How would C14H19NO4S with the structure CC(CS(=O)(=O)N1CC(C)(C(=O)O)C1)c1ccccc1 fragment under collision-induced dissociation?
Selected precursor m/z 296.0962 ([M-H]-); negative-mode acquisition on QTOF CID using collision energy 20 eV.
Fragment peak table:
large, >30%: m/z 134.0283 [C4H8NO2S-]
medium, 5-30%: m/z 114.0563 [C5H8NO2-]	252.1063 [C13H18NO2S-]	296.0972 [C14H18NO4S-]
small, <5%: m/z 64.9715 [HO2S-]	104.0179 [C3H6NOS-]	116.0177 [C4H6NOS-]	178.0173 [C5H8NO4S-]
CCS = 168.1
